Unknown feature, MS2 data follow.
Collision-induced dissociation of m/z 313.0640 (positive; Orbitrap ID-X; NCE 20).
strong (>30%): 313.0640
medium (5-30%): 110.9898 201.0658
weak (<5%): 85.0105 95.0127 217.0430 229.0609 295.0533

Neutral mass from [M+H]+: 313.0640 - 1.0073 = 312.0567 Da.
Mass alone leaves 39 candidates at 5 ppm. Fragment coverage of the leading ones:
C16H12N2O3S -0.4 ppm, 100%
C8H14ClFN6O2S -1.4 ppm, 100%
C13H13FN2O4S -4.1 ppm, 98%
Fragment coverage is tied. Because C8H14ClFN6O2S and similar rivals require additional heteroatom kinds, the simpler C16H12N2O3S is chosen (-0.4 ppm; RDBE 12).
What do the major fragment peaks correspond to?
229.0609 C12H9N2O3+, loss of C4H4S
201.0658 C11H9N2O2+, loss of C5H4OS
110.9898 C5H3OS+, loss of C11H10N2O2
95.0127 C5H3O2+, loss of C11H10N2OS
Substructures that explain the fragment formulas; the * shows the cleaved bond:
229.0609 *C(=O)Nc1ccc(NC(=O)c2ccco2)cc1
201.0658 *Nc1ccc(NC(=O)c2ccco2)cc1
110.9898 *C(=O)c1cccs1
95.0127 *C(=O)c1ccco1
Solution: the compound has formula C16H12N2O3S and SMILES O=C(Nc1ccc(NC(=O)c2cccs2)cc1)c1ccco1.
